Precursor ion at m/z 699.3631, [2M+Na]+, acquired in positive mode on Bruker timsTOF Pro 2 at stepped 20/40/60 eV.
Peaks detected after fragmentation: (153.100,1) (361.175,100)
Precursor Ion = C36H44N12NaO2+
Fragments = 361.175 C18H22N6NaO+
Formula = C18H22N6O
Rdbe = 11
Groups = secondary amine, benzene ring, pyrazole
Smiles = Cn1nccc1C1OCCC1CNCc1cccc(-n2cncn2)c1
